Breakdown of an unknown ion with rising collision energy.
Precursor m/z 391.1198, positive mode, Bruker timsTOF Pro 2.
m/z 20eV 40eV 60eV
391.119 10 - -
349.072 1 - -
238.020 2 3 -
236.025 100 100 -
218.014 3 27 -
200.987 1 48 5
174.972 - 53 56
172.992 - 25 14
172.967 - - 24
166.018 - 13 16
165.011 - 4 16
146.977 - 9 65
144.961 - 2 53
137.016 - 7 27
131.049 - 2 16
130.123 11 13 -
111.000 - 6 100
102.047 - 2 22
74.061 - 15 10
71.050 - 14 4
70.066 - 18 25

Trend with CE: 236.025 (C9H12Cl2NO2+) dominant early, 111.000 (C6H4Cl+) dominant late.
Precursor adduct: [M+H]+. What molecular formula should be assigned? C17H24Cl2N2O4. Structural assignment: CC(C)OC1CC(NC(=O)NCC(O)COc2cccc(Cl)c2Cl)C1.
